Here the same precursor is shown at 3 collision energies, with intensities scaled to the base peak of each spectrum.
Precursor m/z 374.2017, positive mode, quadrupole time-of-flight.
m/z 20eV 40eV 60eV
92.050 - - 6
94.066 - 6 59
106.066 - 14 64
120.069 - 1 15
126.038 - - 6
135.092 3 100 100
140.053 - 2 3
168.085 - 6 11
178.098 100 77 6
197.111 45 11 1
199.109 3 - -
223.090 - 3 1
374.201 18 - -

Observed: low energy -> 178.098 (C9H12N3O+) base peak; high energy -> 135.092 (C8H11N2+) base peak.
Adduct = [M+H]+
Fragments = 197.111 C10H17N2S+; 178.098 C9H12N3O+; 168.085 C9H14NS+; 135.092 C8H11N2+; 120.069 C7H8N2+; 106.066 C7H8N+; 94.066 C6H8N+
Formula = C19H27N5OS
Smiles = CCc1csc(C2CCCN(C(=O)NCc3cccc(N(C)C)n3)C2)n1
Name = N-{[6-(dimethylamino)pyridin-2-yl]methyl}-3-(4-ethyl-1,3-thiazol-2-yl)piperidine-1-carboxamide
